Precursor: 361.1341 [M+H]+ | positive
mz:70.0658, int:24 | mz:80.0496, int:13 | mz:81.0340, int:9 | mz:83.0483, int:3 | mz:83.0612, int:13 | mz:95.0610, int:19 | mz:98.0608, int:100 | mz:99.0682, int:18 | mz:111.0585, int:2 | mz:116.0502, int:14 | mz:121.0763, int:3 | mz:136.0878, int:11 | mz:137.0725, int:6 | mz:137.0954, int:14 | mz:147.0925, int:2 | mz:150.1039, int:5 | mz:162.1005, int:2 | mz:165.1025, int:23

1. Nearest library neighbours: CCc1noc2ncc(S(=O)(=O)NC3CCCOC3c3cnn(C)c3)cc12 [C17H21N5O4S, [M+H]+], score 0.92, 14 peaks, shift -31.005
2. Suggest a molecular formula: C17H20N4O3S
3. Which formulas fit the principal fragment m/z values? 165.1025 C9H13N2O+, 116.0502 C8H6N+, 98.0608 C5H8NO+, 95.0610 C5H7N2+, 70.0658 C4H8N+
4. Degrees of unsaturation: 10
5. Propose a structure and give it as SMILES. Cc1ccc(C#N)cc1S(=O)(=O)NC1CCCOC1c1cnn(C)c1
6. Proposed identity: 5-cyano-2-methyl-N-[(2R,3S)-2-(1-methyl-1H-pyrazol-4-yl)oxan-3-yl]benzene-1-sulfonamide
7. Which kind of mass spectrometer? Bruker timsTOF Pro 2
8. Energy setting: 40 eV
9. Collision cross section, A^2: 183.1
